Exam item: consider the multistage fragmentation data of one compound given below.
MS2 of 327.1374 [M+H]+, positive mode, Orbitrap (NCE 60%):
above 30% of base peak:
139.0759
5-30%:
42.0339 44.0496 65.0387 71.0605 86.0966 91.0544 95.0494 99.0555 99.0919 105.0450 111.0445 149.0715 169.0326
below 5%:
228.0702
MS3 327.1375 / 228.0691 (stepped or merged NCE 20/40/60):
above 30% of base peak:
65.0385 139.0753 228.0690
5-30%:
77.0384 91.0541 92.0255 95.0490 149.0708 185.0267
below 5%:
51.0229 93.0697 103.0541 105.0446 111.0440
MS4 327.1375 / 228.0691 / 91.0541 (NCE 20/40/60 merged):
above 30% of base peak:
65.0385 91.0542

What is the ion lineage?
C15H23N2O4S+, minus C5H9NO gives C10H14NO3S+, minus C3H7NO3S gives C7H7+
Question: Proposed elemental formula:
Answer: C15H22N2O4S
Question: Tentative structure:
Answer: CCOc1cccc(S(=O)(=O)N2CCN(C(C)C)C(=O)C2)c1
